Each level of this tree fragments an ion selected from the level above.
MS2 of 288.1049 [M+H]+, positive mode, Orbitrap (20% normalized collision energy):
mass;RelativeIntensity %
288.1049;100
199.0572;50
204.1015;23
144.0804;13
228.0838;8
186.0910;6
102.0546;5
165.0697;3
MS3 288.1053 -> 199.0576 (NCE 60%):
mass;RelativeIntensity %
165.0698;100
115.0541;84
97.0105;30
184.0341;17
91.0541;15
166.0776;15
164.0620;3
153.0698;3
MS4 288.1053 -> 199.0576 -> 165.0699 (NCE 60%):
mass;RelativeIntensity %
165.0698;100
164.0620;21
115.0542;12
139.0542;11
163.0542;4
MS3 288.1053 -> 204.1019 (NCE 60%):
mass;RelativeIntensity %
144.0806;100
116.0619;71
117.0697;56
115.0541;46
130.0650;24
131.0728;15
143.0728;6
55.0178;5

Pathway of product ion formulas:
C16H18NO2S+ -(C3H7NO2)-> C13H11S+ -(H2S)-> C13H9+
C16H18NO2S+ -(C4H4S)-> C12H14NO2+
{"formula": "C16H17NO2S", "name": "3-(1-(Thiophen-2-yl)-3,4-dihydroisoquinolin-2(1h)-yl)propanoic acid", "smiles": "O=C(O)CCN1CCc2ccccc2C1c1cccs1"}
